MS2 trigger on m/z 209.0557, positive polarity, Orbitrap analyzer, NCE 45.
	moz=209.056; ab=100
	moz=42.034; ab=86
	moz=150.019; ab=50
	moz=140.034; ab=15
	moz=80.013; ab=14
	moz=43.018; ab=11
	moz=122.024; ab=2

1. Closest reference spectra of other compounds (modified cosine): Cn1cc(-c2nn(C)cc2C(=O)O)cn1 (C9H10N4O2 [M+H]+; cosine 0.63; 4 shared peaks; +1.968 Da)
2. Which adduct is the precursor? [M+H]+
3. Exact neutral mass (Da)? 208.0484
4. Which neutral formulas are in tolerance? C9H8N2O4 (+0.1 ppm), C7H10F2N2OS (+1.1 ppm), C9H14ClFS (-2.2 ppm)
5. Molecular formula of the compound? C9H8N2O4
6. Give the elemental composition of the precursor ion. C9H9N2O4+
7. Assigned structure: Cc1oc2ncn(C)c(=O)c2c1C(=O)O
